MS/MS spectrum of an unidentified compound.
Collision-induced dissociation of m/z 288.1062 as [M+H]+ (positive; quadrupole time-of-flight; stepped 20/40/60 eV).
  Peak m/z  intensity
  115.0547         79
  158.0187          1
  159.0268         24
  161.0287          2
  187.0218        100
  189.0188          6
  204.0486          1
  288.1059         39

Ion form [M+H]+; neutral M computed as 288.1062 - 1.0073 = 287.0989.
A 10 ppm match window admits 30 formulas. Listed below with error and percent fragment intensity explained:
C16H17NO2S +3.2 ppm, 96%
C9H14FN7OS +8.6 ppm, 96%
C8H16ClF2N5O2 +10.0 ppm, 96%
Parsimony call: C16H17NO2S (+3.2 ppm, RDBE 9) beats C9H14FN7OS, which covers the fragments equally but needs more heteroatom kinds.
Breaking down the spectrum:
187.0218 C11H7OS+, loss of C5H11NO
159.0268 C10H7S+, loss of C6H11NO2
Compound: N-[(2R,3R)-2-methyloxolan-3-yl]-4-phenylthiophene-3-carboxamide. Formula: C16H17NO2S. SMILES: CC1OCCC1NC(=O)c1cscc1-c1ccccc1.
